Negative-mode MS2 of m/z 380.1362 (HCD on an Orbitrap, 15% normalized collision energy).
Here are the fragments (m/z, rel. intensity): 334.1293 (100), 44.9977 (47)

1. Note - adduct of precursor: [M+HCOO]-
2. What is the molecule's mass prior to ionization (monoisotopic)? 335.1382
3. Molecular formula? C18H17N5O2
4. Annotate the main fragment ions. 334.1293 C18H16N5O2-
5. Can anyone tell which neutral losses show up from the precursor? CH2O2 (formic acid from the adduct) to 334.1293
6. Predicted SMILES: Cc1ccc(O)cc1Nc1ccnc(Nc2cccc(C(N)=O)c2)n1
7. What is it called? Lck inhibitor 2
